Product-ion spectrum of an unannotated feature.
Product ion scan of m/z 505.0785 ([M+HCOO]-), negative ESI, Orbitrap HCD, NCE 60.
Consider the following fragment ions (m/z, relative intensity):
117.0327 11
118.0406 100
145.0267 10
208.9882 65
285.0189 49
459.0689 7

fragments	118.0406 C6H4N3-, 117.0327 C6H3N3-
formula	C21H15F3N4O3S
class	Benzenoids > Benzene and substituted derivatives > Trifluoromethylbenzenes
groups	amide; sulfone; benzene ring; pyridine; pyrazole; trifluoromethyl
smiles	O=C(NCc1ccc(S(=O)(=O)c2cccc(C(F)(F)F)c2)cc1)c1cnc2[nH]ncc2c1
